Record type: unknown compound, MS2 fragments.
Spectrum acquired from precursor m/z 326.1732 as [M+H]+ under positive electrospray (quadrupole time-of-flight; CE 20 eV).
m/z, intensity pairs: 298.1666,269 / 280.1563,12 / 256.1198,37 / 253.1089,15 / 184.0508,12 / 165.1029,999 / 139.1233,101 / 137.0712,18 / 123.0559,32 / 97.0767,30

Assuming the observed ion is [M+H]+, M is 326.1732 - 1.0073 = 325.1659 Da.
Formula: C16H19N7O, +2.5 ppm, RDBE 11 (one of 33 candidates at 10 ppm).
Assigned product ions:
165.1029 C9H13N2O+, loss of C7H7N5
139.1233 C8H15N2+, loss of C8H5N5O
123.0559 C6H7N2O+, loss of C10H13N5
97.0767 C5H9N2+, loss of C11H11N5O
The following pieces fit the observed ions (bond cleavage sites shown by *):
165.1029 *C(=O)c1cn(CC)nc1C(C)C
139.1233 *c1cn(CC)nc1C(C)C
123.0559 *C(=O)c1cn(CC)nc1*
97.0767 *c1cn(CC)nc1*
Spectrum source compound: CCn1cc(C(=O)Nc2cccc(-n3cnnn3)c2)c(C(C)C)n1, C16H19N7O.
